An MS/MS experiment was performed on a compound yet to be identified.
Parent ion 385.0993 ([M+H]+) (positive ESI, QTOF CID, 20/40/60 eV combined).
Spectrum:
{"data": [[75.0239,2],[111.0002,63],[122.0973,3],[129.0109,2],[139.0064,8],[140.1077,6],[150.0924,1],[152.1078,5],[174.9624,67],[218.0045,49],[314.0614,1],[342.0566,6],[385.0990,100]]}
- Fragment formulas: 218.0045 C8H9ClNO2S+; 174.9624 C6H4ClO2S+; 111.0002 C6H4Cl+
- If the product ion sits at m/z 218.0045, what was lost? C9H13NO2
- Formula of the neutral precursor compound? C17H21ClN2O4S
- Anyone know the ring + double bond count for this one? 8
- Contained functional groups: amide, sulfonamide, benzene ring, pyrrolidine, aryl chloride
- Enter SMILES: CN(CC(=O)N1CC2C3CCC(O3)C2C1)S(=O)(=O)c1ccc(Cl)cc1
